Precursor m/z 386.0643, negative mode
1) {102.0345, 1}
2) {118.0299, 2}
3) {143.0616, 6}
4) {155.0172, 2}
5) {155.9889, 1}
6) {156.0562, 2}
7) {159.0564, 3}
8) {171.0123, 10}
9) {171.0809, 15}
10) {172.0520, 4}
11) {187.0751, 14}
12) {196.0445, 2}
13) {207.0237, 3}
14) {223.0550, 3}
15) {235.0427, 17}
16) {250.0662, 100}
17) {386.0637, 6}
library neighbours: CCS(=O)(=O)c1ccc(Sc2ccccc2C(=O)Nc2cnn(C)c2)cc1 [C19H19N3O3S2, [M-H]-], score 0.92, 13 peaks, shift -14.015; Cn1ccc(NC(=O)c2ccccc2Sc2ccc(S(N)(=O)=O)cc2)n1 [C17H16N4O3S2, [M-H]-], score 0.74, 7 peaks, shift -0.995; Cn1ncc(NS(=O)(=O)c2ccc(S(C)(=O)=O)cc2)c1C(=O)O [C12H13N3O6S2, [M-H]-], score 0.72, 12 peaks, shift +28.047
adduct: [M-H]-
candidate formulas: C18H17N3O3S2 (+1.1 ppm), C8H21ClF2N5O4PS (+1.9 ppm), C16H19FNO5PS (+2.6 ppm), C12H23Cl2F3NO3P (-7.5 ppm), C15H19ClFN5S2 (-10.0 ppm); 169 CHNOPSFCl formulas within 10 ppm
formula: C18H17N3O3S2
groups: amide, sulfone, benzene ring, pyrazole
smiles: Cn1cc(NC(=O)c2ccccc2Sc2ccc(S(C)(=O)=O)cc2)cn1
instrument: Bruker timsTOF Pro 2
collision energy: 20/40/60 eV combined
ccs: 189.5
